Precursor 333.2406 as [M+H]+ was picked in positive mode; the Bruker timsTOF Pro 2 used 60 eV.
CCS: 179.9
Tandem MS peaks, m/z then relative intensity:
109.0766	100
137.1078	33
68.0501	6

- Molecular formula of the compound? C17H28N6O
- Assigned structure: CCn1nc(C)c(CN2CCCC(O)(Cc3nncn3C)C2)c1C
